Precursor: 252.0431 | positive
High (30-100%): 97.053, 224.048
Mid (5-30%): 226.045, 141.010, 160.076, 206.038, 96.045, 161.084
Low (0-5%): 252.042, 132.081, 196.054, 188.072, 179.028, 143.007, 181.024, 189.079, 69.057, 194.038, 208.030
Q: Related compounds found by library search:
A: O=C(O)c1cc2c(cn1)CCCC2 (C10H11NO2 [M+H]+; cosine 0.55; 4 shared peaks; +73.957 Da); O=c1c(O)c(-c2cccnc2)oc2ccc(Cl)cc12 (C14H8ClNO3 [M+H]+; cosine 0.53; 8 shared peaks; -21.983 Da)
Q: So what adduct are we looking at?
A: [M+H-H2O]+
Q: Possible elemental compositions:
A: C12H12ClNO4 (+3.4 ppm), C10H8F5NO2 (-4.2 ppm), C16H6F3N (+4.3 ppm), C9H14F2NO2PS (+4.8 ppm), C6H12F4NO4P (+8.8 ppm); 36 CHNOPSFCl formulas within 10 ppm
Q: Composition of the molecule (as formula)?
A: C12H12ClNO4
Q: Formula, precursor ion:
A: C12H11ClNO3+
Q: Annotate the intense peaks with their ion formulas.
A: 224.048 C11H11ClNO2+; 206.038 C11H9ClNO+; 160.076 C10H10NO+; 141.010 C7H6ClO+; 97.053 C5H7NO+
Q: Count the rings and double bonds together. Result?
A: 7
Q: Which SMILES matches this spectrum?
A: C(=O)(COc1ccccc1Cl)NC1(C(=O)O)CC1
Q: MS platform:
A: Bruker timsTOF Pro 2
Q: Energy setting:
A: 20 eV
Q: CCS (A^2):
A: 150.9
